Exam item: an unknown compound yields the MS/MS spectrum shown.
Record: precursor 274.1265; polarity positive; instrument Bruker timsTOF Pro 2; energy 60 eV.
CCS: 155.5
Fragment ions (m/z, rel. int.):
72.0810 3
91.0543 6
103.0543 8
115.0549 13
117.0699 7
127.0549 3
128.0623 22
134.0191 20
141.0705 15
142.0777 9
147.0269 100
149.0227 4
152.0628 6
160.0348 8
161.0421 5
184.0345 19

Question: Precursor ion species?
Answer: [M+H-H2O]+
Question: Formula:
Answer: C16H21NO2S
Question: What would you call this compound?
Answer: 4-(1-benzothiophen-3-yl)-N-(2-hydroxy-2-methylpropyl)butanamide
Question: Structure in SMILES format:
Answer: c12ccccc1scc2CCCC(=O)NCC(C)(C)O
